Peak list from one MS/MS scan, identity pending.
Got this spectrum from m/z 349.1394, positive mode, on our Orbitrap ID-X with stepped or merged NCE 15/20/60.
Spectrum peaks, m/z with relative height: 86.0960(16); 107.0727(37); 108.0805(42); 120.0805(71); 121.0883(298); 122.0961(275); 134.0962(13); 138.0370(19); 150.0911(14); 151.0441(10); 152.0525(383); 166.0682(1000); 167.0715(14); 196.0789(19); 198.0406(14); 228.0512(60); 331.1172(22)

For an [M+H]+ ion, the uncharged species has mass 349.1394 - 1.0073 = 348.1321 Da.
Considering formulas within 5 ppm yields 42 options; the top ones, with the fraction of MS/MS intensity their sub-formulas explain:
C10H20N8O4S -2.0 ppm, 95%
C18H24N2OS2 -2.5 ppm, 98%
C10H17FN8O5 +4.4 ppm, 95%
Consensus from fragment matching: C18H24N2OS2 (-2.5 ppm error, RDBE 8).
Main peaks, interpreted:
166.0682 C9H12NS+, loss of C9H13NOS
152.0525 C8H10NS+, loss of C10H15NOS
122.0961 C8H12N+, loss of C10H13NOS2
121.0883 C8H11N+, loss of C10H14NOS2
120.0805 C8H10N+, loss of C10H15NOS2
ID: c1cc(N(C)C)ccc1SCOCSc1ccc(N(C)C)cc1  FORMULA: C18H24N2OS2
